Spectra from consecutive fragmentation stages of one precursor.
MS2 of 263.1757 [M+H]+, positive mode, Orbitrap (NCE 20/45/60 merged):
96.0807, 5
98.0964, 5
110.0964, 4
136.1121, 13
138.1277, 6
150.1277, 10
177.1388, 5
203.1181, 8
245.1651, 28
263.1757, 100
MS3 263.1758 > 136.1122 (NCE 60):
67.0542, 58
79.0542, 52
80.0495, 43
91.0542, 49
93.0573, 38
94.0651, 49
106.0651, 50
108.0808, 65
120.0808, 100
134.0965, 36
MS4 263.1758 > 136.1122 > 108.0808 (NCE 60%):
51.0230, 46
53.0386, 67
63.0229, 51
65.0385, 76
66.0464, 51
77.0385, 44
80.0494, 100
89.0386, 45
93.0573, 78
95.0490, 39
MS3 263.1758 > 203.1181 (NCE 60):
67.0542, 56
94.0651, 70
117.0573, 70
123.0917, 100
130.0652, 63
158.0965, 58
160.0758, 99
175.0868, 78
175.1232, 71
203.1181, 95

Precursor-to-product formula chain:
C15H23N2O2+ -(C6H9NO2)-> C9H14N+ -(C2H4)-> C7H10N+
C15H23N2O2+ -(C3H8O)-> C12H15N2O+
Formula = C15H22N2O2
Smiles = C12CCC[N+]3([O-])CCCC(CN4C(=O)C=CCC14)C23
Name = Oxysophocarpine
